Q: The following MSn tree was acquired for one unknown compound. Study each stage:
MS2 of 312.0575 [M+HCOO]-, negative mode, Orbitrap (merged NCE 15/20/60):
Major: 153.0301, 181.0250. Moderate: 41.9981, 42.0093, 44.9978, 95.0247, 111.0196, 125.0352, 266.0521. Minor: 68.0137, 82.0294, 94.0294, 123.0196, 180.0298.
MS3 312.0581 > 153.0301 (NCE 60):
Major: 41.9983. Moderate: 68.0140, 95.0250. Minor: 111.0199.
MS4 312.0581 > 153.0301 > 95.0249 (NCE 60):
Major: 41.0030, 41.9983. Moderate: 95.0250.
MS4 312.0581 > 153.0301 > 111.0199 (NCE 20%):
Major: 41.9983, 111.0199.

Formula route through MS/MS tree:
C10H10N5O7- -(C4H5N3O4)-> C6H5N2O3- -(C2H2O2)-> C4H3N2O-
C10H10N5O7- -(C4H5N3O4)-> C6H5N2O3- -(C2H2O)-> C4H3N2O2-
formula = C9H9N5O5
smiles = [N-]=[N+]=NC1(CO)OC2C(Oc3nc(=O)ccn32)C1O
